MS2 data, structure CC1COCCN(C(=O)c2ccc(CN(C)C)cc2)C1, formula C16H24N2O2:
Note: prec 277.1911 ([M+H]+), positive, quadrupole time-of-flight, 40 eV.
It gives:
91.054 [100] 118.041 [11] 161.059 [8] 114.091 [8] 204.138 [7] 105.070 [6] 146.060 [4] 90.047 [3] 117.070 [3] 131.049 [3]
232.133 [2] 132.081 [2]
Ion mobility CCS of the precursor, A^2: 178.1
